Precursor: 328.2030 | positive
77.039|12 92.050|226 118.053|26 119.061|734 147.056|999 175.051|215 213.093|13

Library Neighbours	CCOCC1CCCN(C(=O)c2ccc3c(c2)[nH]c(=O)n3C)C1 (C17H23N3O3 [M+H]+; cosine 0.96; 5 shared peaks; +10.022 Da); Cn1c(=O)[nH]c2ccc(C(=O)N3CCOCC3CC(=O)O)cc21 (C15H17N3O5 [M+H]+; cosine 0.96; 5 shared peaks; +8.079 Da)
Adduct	[M+H]+
Formula	C19H25N3O2
Fragments	147.056 C8H7N2O+, 119.061 C7H7N2+, 92.050 C6H6N+
Smiles	Cn1c(=O)[nH]c2ccc(C(=O)N(CC3CCCCC3)C3CC3)cc21
Name	N-(cyclohexylmethyl)-N-cyclopropyl-3-methyl-2-oxo-2,3-dihydro-1H-1,3-benzodiazole-5-carboxamide
Instrument	Bruker timsTOF Pro 2
Collision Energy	60 eV
Ccs	185.3
